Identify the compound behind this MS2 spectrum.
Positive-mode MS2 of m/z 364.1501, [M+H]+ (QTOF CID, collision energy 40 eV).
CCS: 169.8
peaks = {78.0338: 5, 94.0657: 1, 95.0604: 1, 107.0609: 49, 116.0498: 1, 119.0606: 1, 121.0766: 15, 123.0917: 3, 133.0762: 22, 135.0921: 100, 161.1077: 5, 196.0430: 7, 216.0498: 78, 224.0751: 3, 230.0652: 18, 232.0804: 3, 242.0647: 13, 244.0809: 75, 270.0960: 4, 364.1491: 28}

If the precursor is [M+H]+, then M = 364.1501 - 1.0073 = 363.1428 Da.
Of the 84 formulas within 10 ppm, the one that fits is C16H16F3N7 (+2.5 ppm, RDBE 11).
Explained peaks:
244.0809 C9H9F3N5+, loss of C7H8N2
230.0652 C8H7F3N5+, loss of C8H10N2
216.0498 C7H5F3N5+, loss of C9H12N2
135.0921 C8H11N2+, loss of C8H6F3N5
133.0762 C8H9N2+, loss of C8H8F3N5
121.0766 C7H9N2+, loss of C9H8F3N5
107.0609 C6H7N2+, loss of C10H10F3N5
The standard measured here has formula C16H16F3N7 and structure FC(F)(F)c1nc(N2CCCN(c3ccccn3)CC2)c2nc[nH]c2n1.
